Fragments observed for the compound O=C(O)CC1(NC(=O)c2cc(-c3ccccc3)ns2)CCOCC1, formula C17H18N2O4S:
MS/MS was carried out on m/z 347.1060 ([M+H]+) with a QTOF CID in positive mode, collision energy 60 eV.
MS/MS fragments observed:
<moz>77.0391 91.0549 104.0499 118.0663 135.0273 162.0381 164.0340</moz>
<ab>14 11 7 8 13 100 6</ab>
<label>"C6H5+" "C7H7+" "C7H6N+" "" "" "C9H8NS+" ""</label>
